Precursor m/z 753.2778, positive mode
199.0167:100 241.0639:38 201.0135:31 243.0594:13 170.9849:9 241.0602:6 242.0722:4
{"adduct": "[2M+H]+", "formula": "C17H23ClF2N2O3", "instrument": "Bruker timsTOF Pro 2", "collision_energy": "60 eV", "ccs": "277.0"}
